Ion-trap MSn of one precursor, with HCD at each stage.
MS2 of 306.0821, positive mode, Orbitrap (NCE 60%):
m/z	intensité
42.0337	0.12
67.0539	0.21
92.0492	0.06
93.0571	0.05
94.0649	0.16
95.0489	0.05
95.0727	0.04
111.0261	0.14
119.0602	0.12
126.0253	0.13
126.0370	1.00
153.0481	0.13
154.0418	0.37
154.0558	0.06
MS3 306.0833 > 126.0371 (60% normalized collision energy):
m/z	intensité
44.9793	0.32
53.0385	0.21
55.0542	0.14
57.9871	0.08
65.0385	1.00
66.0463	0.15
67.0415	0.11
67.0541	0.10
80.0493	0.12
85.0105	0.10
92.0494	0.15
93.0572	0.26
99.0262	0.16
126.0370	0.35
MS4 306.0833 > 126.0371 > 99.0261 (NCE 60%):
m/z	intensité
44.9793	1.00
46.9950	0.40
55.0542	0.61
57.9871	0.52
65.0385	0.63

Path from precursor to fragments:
C15H17ClN3S+ -(C9H9ClN2)-> C6H8NS+ -(CHN)-> C5H7S+
1. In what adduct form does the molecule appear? [M+H]+
2. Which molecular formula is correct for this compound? C15H16ClN3S
3. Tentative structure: CC(=NNc1nc2c(s1)CCCC2)c1ccc(Cl)cc1
4. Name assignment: 4,5,6,7-tetrahydro-1,3-benzothiazol-2(3H)-one [1-(4-chlorophenyl)ethylidene]hydrazone
